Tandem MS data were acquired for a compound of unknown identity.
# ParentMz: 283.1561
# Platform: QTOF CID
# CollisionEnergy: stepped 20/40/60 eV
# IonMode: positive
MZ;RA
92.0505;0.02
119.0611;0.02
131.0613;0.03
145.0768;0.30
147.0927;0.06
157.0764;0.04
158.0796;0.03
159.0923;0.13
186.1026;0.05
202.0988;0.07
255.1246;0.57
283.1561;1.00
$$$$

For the [M+H]+ case the neutral comes to 283.1561 - 1.0073 = 282.1488 Da.
Tolerance 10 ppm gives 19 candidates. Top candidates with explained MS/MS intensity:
C8H20ClFN8 +1.7 ppm, 84%
C16H18N4O +2.7 ppm, 97%
C9H15FN10 +8.2 ppm, 92%
The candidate C16H18N4O wins on explained fragment intensity; error +2.7 ppm, RDBE 10.
Here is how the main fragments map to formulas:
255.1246 C14H15N4O+, loss of ethylene (C2H4)
159.0923 C10H11N2+, loss of C6H8N2O
157.0764 C10H9N2+, loss of C6H10N2O
147.0927 C9H11N2+, loss of C7H8N2O
145.0768 C9H9N2+, loss of C7H10N2O
Fragment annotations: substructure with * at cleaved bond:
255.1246 *c1nc2ccccc2n1Cc1noc(C2CCC2)n1
159.0923 *Cn1c(CC)nc2ccccc21
157.0764 *Cn1c(CC)nc2ccccc21
147.0927 *n1c(CC)nc2ccccc21
Solution: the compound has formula C16H18N4O and SMILES C(C)c1nc2ccccc2n1Cc1noc(C2CCC2)n1.
